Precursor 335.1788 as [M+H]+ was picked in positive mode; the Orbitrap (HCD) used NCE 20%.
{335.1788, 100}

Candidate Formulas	C12H25F3N2O5 (-0.1 ppm), C16H20F2N6 (-0.7 ppm), C18H23F5 (-1.4 ppm); 19 CHNOPSFCl formulas within 5 ppm
Formula	C16H20F2N6
Precursor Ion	C16H21F2N6+
